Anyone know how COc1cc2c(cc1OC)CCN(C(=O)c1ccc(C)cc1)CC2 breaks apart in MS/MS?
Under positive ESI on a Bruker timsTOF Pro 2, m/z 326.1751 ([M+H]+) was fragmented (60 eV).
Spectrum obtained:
- abundant, >30%: 91.055
- less abundant, 5-30%: 65.039; 119.049
